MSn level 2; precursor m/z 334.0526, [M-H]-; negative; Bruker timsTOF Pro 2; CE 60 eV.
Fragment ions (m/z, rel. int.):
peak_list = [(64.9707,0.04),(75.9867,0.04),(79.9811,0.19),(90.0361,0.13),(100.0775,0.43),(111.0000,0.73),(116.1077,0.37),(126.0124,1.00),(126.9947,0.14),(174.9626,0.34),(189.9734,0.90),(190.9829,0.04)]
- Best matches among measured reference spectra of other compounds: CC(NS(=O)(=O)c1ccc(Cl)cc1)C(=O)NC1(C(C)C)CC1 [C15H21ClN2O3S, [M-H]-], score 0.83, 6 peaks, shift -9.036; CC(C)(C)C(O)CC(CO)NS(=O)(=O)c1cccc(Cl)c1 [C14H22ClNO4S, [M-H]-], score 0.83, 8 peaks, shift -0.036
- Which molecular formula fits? C13H18ClNO5S
- Structure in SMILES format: CC(C)C(C)(O)CNS(=O)(=O)c1cc(Cl)cc(C(=O)O)c1
